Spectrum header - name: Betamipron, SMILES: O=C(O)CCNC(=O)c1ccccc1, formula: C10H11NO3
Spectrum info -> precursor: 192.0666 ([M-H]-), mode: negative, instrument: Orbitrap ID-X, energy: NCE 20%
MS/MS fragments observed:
MODERATE: 41.9981 [CNO-]; 192.0664 [C10H10NO3-] | INTENSE: 120.0452 [C7H6NO-]
